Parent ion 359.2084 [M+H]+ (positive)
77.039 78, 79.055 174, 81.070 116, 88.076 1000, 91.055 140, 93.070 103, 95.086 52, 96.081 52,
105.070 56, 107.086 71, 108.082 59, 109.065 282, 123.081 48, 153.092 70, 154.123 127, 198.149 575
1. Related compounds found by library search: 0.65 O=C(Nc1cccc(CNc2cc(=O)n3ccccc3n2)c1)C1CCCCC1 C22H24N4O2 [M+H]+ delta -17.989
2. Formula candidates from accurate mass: C19H26N4O3 (+1.8 ppm), C16H33ClF2N2S (-2.7 ppm), C18H31ClN2O3 (-3.3 ppm), C17H23FN8 (-5.2 ppm); 45 CHNOPSFCl formulas within 10 ppm
3. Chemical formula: C19H26N4O3
4. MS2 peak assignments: 198.149 C11H20NO2+; 154.123 C9H16NO+; 109.065 C7H9O+; 93.070 C7H9+; 91.055 C7H7+; 88.076 C4H10NO+; 81.070 C6H9+; 79.055 C6H7+
5. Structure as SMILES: Cc1ccnc(-c2noc(CN3CC4(CCOCC4)CCC3CO)n2)c1
6. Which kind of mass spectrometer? Bruker timsTOF Pro 2
7. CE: 60 eV
8. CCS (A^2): 184.9
